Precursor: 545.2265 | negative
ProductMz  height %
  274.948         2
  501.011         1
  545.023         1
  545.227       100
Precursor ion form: [M-H]-. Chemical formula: C30H29F3N6O. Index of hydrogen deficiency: 18. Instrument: Orbitrap ID-X. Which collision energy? NCE 20.
